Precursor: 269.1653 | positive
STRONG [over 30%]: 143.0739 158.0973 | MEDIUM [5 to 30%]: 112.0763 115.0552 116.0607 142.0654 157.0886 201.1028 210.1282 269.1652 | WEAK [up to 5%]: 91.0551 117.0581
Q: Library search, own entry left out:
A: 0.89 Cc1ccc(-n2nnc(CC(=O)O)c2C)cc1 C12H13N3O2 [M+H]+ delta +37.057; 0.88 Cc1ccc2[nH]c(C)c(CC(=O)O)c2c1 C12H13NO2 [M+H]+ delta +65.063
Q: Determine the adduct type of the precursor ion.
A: [M+H-CH3OH]+
Q: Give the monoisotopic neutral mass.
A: 300.1838
Q: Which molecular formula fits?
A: C18H24N2O2
Q: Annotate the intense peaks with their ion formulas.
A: 201.1028 C12H13N2O+, 158.0973 C11H12N+, 157.0886 C11H11N+, 143.0739 C10H9N+, 115.0552 C9H7+
Q: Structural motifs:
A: amide, methoxy, benzene ring, indole
Q: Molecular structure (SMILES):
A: COC1(CC(=O)NCCc2c[nH]c3c(C)cccc23)CCC1
Q: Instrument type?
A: Bruker timsTOF Pro 2
Q: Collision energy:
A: stepped 20/40/60 eV
Q: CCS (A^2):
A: 163.0
